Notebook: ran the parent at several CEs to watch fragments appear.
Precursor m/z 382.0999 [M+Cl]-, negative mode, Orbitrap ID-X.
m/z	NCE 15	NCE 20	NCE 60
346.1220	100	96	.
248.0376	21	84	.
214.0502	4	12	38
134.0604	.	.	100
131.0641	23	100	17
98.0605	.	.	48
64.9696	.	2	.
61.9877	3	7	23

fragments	346.1220 C17H20N3O3S-, 248.0376 C12H10NO3S-, 214.0502 C12H8NO3-, 98.0605 C5H8NO-
formula	C17H21N3O3S
smiles	CCN=C1SC(CC(=O)Nc2ccc(C(C)=O)cc2)C(=O)N1CC
